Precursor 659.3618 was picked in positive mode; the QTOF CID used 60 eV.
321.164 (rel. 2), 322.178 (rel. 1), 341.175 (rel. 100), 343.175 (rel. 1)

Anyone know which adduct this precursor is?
[2M+Na]+
Give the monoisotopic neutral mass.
318.1856
Empirical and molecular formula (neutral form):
C17H23FN4O
Report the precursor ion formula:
C34H46F2N8NaO2+
